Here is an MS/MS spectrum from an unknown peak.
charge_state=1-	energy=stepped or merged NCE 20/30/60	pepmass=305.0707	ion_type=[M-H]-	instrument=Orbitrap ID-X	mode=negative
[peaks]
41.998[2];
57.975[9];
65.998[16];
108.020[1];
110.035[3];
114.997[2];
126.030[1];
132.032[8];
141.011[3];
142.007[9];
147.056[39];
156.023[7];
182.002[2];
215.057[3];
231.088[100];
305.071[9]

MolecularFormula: C13H14N4O3S. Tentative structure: COc1cccc(NC(=O)CSc2nc(=O)cc(N)[nH]2)c1.
